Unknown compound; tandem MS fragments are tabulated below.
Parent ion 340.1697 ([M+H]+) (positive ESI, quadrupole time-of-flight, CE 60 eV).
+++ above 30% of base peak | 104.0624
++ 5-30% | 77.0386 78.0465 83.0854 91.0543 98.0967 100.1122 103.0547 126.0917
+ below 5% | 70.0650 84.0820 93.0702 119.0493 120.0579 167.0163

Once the [M+H]+ adduct is accounted for, M = 340.1697 - 1.0073 = 339.1624 Da.
formula_candidates=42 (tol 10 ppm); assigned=C16H25N3O3S; error=+2.2 ppm; rdbe=6
Given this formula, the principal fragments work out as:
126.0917 C7H12NO+, loss of C9H14N2O2S
104.0624 C8H8+, loss of C8H18N3O3S
103.0547 C8H7+, loss of C8H19N3O3S
100.1122 C6H14N+, loss of C10H12N2O3S
98.0967 C6H12N+, loss of C10H14N2O3S
91.0543 C7H7+, loss of C9H19N3O3S; benzyl/tropylium
78.0465 C6H6+, loss of C10H20N3O3S
Bond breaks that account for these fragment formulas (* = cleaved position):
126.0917 *C(=O)N1CCCCCC1
104.0624 *Cc1ccc(C*)cc1
103.0547 *Cc1ccc(C*)cc1
100.1122 *N1CCCCCC1
The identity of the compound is O=S(=O)(Cc1ccc(CNC(=O)N2CCCCCC2)cc1)NC, formula C16H25N3O3S.
